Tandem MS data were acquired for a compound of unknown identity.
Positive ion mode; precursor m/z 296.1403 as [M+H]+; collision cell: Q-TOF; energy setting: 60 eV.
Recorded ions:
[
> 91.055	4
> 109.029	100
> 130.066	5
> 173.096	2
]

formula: C17H17N3O2
name: 2-methyl-N-[1-methyl-3-(2-methylphenyl)-1H-pyrazol-5-yl]furan-3-carboxamide
smiles: c1(-c2ccccc2C)cc(NC(=O)c2ccoc2C)n(C)n1
